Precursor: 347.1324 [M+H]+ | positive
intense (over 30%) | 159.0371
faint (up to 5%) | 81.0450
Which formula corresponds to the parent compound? C17H16F2N4O2. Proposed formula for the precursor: C17H17F2N4O2+. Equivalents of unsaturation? 11. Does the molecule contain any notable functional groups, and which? benzene ring; pyrazole. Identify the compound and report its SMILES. Cn1nc(-c2nc(-c3cccc4c3OC(C)(C)C4)no2)cc1C(F)F. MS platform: Bruker timsTOF Pro 2. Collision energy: 40 eV. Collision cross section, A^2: 178.0.
